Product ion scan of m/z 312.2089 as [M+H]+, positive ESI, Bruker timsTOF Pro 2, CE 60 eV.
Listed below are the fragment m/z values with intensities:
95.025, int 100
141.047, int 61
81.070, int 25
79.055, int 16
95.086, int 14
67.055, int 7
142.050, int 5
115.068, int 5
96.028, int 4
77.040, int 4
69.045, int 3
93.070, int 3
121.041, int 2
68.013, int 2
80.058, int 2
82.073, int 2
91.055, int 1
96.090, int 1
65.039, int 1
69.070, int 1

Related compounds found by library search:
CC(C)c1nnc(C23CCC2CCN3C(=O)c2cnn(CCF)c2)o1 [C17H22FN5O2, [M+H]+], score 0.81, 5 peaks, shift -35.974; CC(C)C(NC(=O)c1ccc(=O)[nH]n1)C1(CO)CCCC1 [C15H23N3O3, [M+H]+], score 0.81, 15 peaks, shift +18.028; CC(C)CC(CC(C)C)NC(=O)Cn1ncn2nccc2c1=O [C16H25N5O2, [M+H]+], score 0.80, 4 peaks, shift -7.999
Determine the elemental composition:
C16H26FN3O2
What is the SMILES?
CC(C)C(NC(=O)c1cnn(CCF)c1)C1(CO)CCCC1
